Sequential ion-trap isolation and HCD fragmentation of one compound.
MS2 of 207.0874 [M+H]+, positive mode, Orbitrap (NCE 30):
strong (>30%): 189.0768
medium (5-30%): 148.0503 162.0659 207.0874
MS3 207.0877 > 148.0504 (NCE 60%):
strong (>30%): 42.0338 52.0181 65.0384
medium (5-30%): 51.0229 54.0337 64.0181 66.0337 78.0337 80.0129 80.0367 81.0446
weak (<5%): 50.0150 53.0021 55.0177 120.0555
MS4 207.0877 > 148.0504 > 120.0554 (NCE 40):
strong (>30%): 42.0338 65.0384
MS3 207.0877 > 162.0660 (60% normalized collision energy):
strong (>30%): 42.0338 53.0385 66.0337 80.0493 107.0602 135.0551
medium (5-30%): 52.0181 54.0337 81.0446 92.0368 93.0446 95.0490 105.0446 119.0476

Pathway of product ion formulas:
C9H11N4O2+ -(C2H5NO)-> C7H6N3O+ -(CO)-> C6H6N3+
C9H11N4O2+ -(CH3NO)-> C8H8N3O+
{"formula": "C9H10N4O2", "smiles": "Cn1cc(-c2nn(C)cc2C(=O)O)cn1"}
